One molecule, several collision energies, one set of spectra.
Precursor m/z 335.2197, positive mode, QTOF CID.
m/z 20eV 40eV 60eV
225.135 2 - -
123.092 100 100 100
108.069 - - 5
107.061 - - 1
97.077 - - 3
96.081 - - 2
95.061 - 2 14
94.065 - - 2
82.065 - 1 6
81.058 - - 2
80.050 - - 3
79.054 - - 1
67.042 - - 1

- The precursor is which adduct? [M+H]+
- Which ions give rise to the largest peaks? 123.092 C7H11N2+; 95.061 C5H7N2+
- Formula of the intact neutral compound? C16H26N6O2
- Best-matching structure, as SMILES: n1(C)cc(CN2CC(OC)CC2c2n[nH]c(=O)n2CC)c(CC)n1
